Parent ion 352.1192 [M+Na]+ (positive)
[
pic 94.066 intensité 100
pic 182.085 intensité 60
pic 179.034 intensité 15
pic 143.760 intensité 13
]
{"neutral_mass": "329.1295", "formula": "C18H20ClN3O", "groups": "amide; benzene ring; piperidine; pyrazole; aryl chloride", "smiles": "Cn1cc(C(=O)N2CCCC3(CC3)C2)c(-c2ccccc2Cl)n1", "instrument": "Bruker timsTOF Pro 2", "collision_energy": "60 eV", "ccs": "183.1"}
